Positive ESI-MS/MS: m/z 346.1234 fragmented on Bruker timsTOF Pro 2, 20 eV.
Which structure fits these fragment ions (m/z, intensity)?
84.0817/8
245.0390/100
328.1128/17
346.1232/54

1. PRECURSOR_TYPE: [M+H]+
2. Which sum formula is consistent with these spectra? C17H19N3O3S
3. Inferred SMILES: c1ccc(NC(=O)c2csnc2C)cc1C(=O)N1CCCC(O)C1
4. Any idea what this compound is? N-[3-(3-hydroxypiperidine-1-carbonyl)phenyl]-3-methyl-1,2-thiazole-4-carboxamide
